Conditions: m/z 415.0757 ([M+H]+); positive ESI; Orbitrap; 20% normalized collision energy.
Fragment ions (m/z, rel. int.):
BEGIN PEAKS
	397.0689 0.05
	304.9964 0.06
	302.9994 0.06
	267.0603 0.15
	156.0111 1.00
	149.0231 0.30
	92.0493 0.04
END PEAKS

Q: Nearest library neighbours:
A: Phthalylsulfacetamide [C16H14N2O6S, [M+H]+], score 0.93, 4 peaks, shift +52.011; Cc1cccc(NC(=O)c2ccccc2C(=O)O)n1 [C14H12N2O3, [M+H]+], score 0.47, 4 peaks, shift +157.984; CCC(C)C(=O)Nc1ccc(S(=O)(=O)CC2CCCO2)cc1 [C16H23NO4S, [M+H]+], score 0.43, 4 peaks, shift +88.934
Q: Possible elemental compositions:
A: C20H15FN2O5S (-0.4 ppm), C13H19ClN2O11 (+1.7 ppm), C11H24ClFN2O7S2 (-3.2 ppm); 147 CHNOPSFCl formulas within 5 ppm
Q: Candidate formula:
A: C20H15FN2O5S
Q: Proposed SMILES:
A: O=S(=O)(Nc1ccc(F)cc1)c1ccc(NC(=O)c2ccccc2C(=O)O)cc1
